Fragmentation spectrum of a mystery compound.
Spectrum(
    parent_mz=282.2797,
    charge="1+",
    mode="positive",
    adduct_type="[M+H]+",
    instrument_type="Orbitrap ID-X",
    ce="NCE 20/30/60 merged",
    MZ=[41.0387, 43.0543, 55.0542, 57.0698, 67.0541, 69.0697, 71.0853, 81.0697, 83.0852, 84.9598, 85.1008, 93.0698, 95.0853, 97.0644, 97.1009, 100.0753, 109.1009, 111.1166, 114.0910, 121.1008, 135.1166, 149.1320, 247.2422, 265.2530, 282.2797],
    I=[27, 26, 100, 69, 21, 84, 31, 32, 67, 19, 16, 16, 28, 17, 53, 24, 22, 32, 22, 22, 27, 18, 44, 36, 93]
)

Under [M+H]+, neutral M equals 282.2797 - 1.0073 = 281.2724 Da.
If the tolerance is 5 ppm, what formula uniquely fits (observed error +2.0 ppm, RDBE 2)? C18H35NO
Breaking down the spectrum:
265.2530 C18H33O+, loss of ammonia (H3N)
247.2422 C18H31+, loss of H5NO
97.1009 C7H13+, loss of C11H23NO
83.0852 C6H11+, loss of C12H25NO
69.0697 C5H9+, loss of C13H27NO
57.0698 C4H9+, loss of C14H27NO; butyl cation
55.0542 C4H7+, loss of C14H29NO
Which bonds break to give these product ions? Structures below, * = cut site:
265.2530 *C(=O)CCCCCCCC=CCCCCCCCC
97.1009 *CCCCCCC
83.0852 *CCCCCC
69.0697 *CCCCC
Name: Oleamide; Formula: C18H35NO; SMILES: CCCCCCCCC=CCCCCCCCC(N)=O
Can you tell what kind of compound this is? Fatty Acyls
